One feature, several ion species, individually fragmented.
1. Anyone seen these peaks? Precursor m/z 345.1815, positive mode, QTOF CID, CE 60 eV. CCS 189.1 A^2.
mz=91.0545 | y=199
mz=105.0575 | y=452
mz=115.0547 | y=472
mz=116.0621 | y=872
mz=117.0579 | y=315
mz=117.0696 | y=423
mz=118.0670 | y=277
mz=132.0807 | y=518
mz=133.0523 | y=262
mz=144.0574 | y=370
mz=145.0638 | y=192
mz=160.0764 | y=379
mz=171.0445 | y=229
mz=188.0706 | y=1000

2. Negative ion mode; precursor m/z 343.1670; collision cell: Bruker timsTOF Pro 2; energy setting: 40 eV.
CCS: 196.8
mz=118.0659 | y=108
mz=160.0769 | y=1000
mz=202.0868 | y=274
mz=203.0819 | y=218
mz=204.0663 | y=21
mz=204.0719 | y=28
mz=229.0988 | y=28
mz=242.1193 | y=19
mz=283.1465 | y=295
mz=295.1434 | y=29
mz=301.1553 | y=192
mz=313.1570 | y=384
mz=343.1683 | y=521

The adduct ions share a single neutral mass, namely 344.1742 from 345.1815 as [M+H]+, 344.1743 from 343.1670 as [M-H]-.
FORMULA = C19H24N2O4
FRAGMENTS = from the [M-H]- precursor, 313.1570 C18H21N2O3-; 283.1465 C17H19N2O2-; 203.0819 C11H11N2O2-; 202.0868 C12H12NO2-; 160.0769 C10H10NO-
SMILES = O=C1CCCc2cc(C(=O)NC3CCOC34CCOCC4)ccc2N1
